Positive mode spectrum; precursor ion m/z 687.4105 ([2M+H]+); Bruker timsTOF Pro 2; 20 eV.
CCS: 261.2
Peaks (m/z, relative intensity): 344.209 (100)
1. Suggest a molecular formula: C18H25N5O2
2. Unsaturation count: 9
